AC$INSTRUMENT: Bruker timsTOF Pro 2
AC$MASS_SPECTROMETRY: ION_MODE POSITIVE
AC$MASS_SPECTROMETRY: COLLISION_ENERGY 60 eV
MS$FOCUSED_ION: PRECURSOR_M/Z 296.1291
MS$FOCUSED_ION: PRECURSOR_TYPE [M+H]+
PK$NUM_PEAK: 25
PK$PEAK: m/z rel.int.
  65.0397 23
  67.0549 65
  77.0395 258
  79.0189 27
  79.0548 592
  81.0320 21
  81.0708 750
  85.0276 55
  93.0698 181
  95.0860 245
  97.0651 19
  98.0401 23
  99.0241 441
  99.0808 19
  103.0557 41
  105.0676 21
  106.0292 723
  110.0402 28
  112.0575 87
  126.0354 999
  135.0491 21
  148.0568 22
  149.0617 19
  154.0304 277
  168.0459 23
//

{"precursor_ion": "C15H19FNO4+", "formula": "C15H18FNO4", "smiles": "CC1CCC(CCC(=O)Nc2ccc(C(=O)O)cc2F)O1"}
